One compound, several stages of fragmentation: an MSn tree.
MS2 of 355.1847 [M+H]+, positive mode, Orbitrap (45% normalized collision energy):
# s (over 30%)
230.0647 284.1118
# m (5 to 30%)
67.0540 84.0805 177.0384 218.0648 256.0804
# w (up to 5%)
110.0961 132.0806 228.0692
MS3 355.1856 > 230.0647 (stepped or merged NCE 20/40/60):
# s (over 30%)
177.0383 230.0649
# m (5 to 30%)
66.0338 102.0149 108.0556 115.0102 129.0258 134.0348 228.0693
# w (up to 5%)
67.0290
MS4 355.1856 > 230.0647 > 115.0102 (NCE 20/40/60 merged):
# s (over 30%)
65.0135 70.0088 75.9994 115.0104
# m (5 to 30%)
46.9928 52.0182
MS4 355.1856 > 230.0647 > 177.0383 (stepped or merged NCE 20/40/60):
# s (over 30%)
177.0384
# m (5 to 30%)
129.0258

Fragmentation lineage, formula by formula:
C16H22F3N6+ -(C8H15N)-> C8H7F3N5+ -(C3H3N)-> C5H4F3N4+
Candidate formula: C16H21F3N6. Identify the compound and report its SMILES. Cc1cc(N2CCCC(N3CCCC3)C2)n2nc(C(F)(F)F)nc2n1.
